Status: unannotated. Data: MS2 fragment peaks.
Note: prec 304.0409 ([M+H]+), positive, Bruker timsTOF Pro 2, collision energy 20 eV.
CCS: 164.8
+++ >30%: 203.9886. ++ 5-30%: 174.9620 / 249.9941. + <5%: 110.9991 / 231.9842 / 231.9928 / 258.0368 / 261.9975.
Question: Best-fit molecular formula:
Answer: C12H14ClNO4S
Question: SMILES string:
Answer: O=C(O)CN(CC1CC1)S(=O)(=O)c1cccc(Cl)c1
